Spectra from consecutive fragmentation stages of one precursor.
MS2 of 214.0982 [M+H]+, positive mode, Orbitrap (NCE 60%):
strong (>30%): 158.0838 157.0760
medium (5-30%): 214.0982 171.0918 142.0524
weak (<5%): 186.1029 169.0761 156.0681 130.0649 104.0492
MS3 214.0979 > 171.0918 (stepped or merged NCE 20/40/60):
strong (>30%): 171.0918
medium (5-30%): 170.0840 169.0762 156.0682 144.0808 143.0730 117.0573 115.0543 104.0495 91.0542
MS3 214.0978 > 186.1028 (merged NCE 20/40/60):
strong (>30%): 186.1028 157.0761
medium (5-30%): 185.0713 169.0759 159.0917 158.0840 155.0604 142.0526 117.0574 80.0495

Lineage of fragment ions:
C12H12N3O+ -(CHNO)-> C11H11N2+
C12H12N3O+ -(CO)-> C11H12N3+
Question: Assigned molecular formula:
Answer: C12H11N3O
Question: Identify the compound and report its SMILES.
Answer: O=C1NCCc2[nH]c(-c3ccncc3)cc21
